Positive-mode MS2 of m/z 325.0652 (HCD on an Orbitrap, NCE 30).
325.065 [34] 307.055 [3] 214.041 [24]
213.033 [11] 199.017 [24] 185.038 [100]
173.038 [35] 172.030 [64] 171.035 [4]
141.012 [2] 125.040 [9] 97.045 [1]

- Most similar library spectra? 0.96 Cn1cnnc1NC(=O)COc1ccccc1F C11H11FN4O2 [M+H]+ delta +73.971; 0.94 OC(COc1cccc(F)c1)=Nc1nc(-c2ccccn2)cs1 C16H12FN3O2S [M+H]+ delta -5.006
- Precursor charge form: [M+H]+
- Formula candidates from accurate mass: C14H13FN2O4S (-0.3 ppm), C12H15F3N2OS2 (+0.4 ppm), C12H7F3N6O2 (-1.0 ppm), C17H9F5O (+1.8 ppm), C13H12N2O8 (-4.4 ppm); 45 CHNOPSFCl formulas within 5 ppm
- From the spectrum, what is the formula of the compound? C14H13FN2O4S
- Precursor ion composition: C14H14FN2O4S+
- Key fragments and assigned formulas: 214.041 C8H10N2O3S+, 199.017 C7H7N2O3S+, 185.038 C7H9N2O2S+, 173.038 C6H9N2O2S+, 172.030 C6H8N2O2S+
- Tentative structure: COC(=O)c1sc(NC(=O)COc2ccccc2F)nc1C
